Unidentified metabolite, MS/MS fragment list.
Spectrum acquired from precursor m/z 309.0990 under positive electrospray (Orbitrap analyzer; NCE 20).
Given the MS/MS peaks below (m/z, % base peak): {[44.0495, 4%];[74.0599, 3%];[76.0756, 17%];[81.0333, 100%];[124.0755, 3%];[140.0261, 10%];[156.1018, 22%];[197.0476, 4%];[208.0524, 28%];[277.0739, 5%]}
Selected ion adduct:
[M+H]+
Molecular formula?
C15H17ClN2O3
Anyone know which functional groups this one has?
methoxy; urea; benzene ring; furan; aryl chloride
Enter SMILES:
c1ccc(Cl)c(NC(=O)N(CCOC)Cc2ccoc2)c1
